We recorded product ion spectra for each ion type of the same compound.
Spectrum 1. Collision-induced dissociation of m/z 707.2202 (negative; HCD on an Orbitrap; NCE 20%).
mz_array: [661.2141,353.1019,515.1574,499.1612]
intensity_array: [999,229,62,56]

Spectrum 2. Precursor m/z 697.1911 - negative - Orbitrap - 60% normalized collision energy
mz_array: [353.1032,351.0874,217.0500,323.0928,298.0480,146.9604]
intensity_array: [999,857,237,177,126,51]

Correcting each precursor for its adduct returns 662.2220 from 707.2202 as [M+HCOO]-, 662.2217 from 697.1911 as [M+Cl]-.
{"formula": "C32H38O15", "fragments": "from the [M+Cl]- precursor, 353.1032 C20H17O6-; 351.0874 C20H15O6-; 323.0928 C19H15O5-", "smiles": "CC(C)=CCc1c(OC2OC(CO)C(O)C(O)C2O)cc(O)c2c(=O)c(OC3OC(C)C(O)C(O)C3O)c(-c3ccc(O)cc3)oc12", "name": "Epimedoside A", "main_genus": "Epimedium"}
